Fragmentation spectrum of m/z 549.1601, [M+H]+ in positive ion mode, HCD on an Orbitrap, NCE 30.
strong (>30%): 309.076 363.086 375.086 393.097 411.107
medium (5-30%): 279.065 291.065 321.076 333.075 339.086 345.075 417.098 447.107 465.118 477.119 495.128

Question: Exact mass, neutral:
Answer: 548.1530
Question: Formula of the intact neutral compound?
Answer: C26H28O13
Question: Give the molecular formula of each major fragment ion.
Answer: 411.107 C22H19O8+; 393.097 C22H17O7+; 363.086 C21H15O6+
Question: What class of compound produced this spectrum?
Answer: Flavonoids
Question: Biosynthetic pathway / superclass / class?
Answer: Shikimates and Phenylpropanoids; Flavonoids; Flavones
Question: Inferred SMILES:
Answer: O=c1cc(-c2ccccc2)oc2c(C3OC(CO)C(O)C(O)C3O)c(O)c(C3OCC(O)C(O)C3O)c(O)c12
Question: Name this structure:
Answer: Chrysin 6-C-arabinoside 8-C-glucoside
